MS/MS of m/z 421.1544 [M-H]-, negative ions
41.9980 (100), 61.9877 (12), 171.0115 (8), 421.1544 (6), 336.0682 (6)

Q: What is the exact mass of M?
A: 422.1624
Q: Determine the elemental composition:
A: C19H26N4O5S
Q: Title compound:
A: N-[(1-ETHYLPYRROLIDIN-2-YL)METHYL]-3-[2-(4-METHOXYBENZENESULFONYL)ETHYL]-1,2,4-OXADIAZOLE-5-CARBOXAMIDE
Q: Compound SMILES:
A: c1(CCS(=O)(=O)c2ccc(OC)cc2)noc(C(=O)NCC2CCCN2CC)n1
Q: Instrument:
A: Orbitrap ID-X
Q: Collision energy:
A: NCE 15/20/60 merged
